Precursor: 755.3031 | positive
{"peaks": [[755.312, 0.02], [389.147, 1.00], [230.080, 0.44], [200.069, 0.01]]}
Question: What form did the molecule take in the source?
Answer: [2M+Na]+
Question: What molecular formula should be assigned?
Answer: C21H22N2O4
Question: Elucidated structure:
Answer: c1cccc2c1C(C(=O)O)N(C(=O)CNC(=O)c1cc(C)cc(C)c1)CC2
Question: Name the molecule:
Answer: 2-{2-[(3,5-dimethylphenyl)formamido]acetyl}-1,2,3,4-tetrahydroisoquinoline-1-carboxylic acid
Question: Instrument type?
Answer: Bruker timsTOF Pro 2
Question: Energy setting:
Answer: stepped 20/40/60 eV
Question: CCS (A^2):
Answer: 258.2
